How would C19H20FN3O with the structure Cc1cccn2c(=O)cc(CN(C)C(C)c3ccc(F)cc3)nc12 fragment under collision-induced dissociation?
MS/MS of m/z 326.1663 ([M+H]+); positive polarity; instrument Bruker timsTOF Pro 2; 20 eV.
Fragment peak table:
mz: 123.061 173.071 204.114 306.160 326.167
Height: 27.0 10.2 100.0 2.0 7.9
ann: [C8H8F+] [C10H9N2O+] [C11H14N3O+] [C19H20N3O+] [C19H21FN3O+]
Ion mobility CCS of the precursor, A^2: 173.8
